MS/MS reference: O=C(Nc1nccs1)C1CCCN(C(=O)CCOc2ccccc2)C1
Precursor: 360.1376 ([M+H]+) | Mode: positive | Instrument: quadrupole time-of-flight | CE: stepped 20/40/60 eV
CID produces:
360.1388 1.00 C18H22N3O3S+
266.0968 0.19 C12H16N3O2S+
260.1291 0.27 C15H18NO3+
232.1343 0.09 C14H18NO2+
212.0860 0.13 C9H14N3OS+
166.0869 0.15 C9H12NO2+
138.0920 0.05 C8H12NO+
112.0764 0.74 C6H10NO+
107.0500 0.09 C7H7O+
101.0175 0.31 C3H5N2S+
84.0817 0.43 C5H10N+
77.0396 0.06 C6H5+
Ion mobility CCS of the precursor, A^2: 172.5
